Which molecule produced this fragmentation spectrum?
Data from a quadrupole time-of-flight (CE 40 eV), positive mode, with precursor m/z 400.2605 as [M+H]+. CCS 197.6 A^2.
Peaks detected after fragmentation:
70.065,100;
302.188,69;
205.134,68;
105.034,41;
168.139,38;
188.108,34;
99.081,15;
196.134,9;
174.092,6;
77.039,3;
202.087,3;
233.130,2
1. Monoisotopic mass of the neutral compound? 399.2522
2. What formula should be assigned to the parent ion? C23H34N3O3+
3. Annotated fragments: 302.188 C17H24N3O2+; 205.134 C12H17N2O+; 168.139 C10H18NO+; 105.034 C7H5O+; 70.065 C4H8N+
4. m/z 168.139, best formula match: C10H18NO+
5. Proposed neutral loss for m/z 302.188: C6H10O
6. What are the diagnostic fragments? 105.034 = benzoyl; 77.039 = phenyl; 70.065 = pyrrolinium (proline/pyrrolidine immonium)
7. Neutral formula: C23H33N3O3
8. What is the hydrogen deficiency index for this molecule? 9
9. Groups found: amide, benzene ring, piperidine, pyrrolidine
10. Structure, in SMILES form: CC(C)(C)CC(=O)N1CCCC1C(=O)NC1CCN(C(=O)c2ccccc2)CC1
